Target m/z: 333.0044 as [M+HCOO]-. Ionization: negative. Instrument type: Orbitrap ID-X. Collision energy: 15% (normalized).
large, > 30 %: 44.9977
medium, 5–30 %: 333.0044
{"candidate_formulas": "C9H14ClFO3S2 (+1.8 ppm), C15H6F2O2S (+1.9 ppm), C12H7F3O3S (-2.1 ppm), C11H10Cl2N2O3 (-2.3 ppm), C7H10F2N2O4S2 (+4.1 ppm); 29 CHNOPSFCl formulas within 5 ppm", "formula": "C11H10Cl2N2O3", "precursor_ion": "C12H11Cl2N2O5-", "smiles": "OC1CN(c2nc3cc(Cl)cc(Cl)c3o2)CC1O"}
